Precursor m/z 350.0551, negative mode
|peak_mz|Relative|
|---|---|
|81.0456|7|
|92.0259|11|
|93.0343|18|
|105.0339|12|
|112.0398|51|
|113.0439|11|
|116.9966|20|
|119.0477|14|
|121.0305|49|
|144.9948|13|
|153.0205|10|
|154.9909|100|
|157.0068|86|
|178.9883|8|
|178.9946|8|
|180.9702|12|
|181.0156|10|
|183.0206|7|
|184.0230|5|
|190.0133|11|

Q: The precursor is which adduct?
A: [M-H]-
Q: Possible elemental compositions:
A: C15H14ClN3O5 (+0.5 ppm), C16H15ClFN3OS (+4.4 ppm), C13H19ClFN3OS2 (-5.2 ppm), C16H9N5O5 (+5.7 ppm), C8H19ClFN5O3S2 (+6.2 ppm); 115 CHNOPSFCl formulas within 10 ppm
Q: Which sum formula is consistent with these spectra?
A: C15H14ClN3O5
Q: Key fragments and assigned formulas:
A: 180.9702 C8H2ClO3-; 157.0068 C7H6ClO2-; 154.9909 C7H4ClO2-; 121.0305 C7H5O2-; 116.9966 C7HO2-; 105.0339 C7H5O-; 92.0259 C4H2N3-; 81.0456 C4H5N2-
Q: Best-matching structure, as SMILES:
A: O=C(O)Cn1ccc(NC(=O)Cc2cc(Cl)c3c(c2)OCCO3)n1
Q: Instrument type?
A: Bruker timsTOF Pro 2
Q: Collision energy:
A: 60 eV
Q: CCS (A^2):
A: 171.1
